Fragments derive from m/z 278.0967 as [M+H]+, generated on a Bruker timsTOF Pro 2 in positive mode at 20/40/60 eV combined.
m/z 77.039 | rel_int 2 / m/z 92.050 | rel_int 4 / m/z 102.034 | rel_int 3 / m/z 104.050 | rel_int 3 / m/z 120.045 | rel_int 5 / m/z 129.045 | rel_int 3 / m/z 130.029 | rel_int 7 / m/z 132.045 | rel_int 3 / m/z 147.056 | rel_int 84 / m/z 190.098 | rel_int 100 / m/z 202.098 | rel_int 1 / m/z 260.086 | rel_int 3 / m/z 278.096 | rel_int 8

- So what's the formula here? C13H15N3O2S
- Class-specific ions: 77.039 = phenyl
- Predicted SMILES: CSCC(=O)N(C)Cc1nc2ccccc2c(=O)[nH]1
